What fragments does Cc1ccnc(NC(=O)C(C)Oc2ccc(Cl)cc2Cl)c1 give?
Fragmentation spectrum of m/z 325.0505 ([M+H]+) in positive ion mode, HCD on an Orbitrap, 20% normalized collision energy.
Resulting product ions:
strong (>30%): 164.0944 325.0502
medium (5-30%): 108.0682 135.0916 307.0400
weak (<5%): 109.0759 135.0552 163.0865
